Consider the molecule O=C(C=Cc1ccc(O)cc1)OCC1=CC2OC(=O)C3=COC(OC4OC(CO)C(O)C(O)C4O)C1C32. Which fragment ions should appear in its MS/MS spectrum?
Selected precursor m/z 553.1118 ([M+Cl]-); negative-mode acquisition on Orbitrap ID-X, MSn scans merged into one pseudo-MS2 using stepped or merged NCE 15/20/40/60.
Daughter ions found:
strong (>30%): 119.0500 [C8H7O-] 147.0449 [C9H7O2-] 163.0398 [C9H7O3-]
medium (5-30%): 59.0135 [C2H3O2-] 145.0293 [C9H5O2-] 191.0345 [C10H7O4-] 517.1343 [C25H25O12-]
weak (<5%): 71.0135 [C3H3O2-] 91.0552 [C7H7-] 117.0343 [C8H5O-] 189.0553 [C11H9O3-] 355.0799
